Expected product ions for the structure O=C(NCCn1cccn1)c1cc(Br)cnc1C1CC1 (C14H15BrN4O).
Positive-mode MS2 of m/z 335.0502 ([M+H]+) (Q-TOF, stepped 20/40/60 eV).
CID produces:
(90.047,80), (117.058,604) (C8H7N+), (145.053,222), (195.975,230) (C8H7BrN+), (222.987,93) (C9H8BrN2+), (223.971,784) (C9H7BrNO+), (267.013,999) (C11H12BrN2O+), (335.051,278) (C14H16BrN4O+)
CCS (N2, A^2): 171.2
